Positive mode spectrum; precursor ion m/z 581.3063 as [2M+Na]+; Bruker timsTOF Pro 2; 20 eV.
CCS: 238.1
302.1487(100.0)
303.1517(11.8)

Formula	C14H21N3O3
Precursor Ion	C28H42N6NaO6+
Rdbe	6
